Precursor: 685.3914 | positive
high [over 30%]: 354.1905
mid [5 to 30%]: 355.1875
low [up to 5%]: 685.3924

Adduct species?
[2M+Na]+
Formula:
C17H25N5O2
MS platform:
Bruker timsTOF Pro 2
CE:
20 eV
Collision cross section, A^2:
263.6
